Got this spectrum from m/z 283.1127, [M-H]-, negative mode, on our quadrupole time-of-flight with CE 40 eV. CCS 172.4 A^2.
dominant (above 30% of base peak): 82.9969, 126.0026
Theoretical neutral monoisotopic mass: 284.1195. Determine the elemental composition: C13H20N2O3S. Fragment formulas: 126.0026 C5H4NOS-, 82.9969 C4H3S-. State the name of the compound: N2-(2-methoxy-3,3-dimethylbutyl)thiophene-2,4-dicarboxamide. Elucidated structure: COC(CNC(=O)c1cc(C(N)=O)cs1)C(C)(C)C.
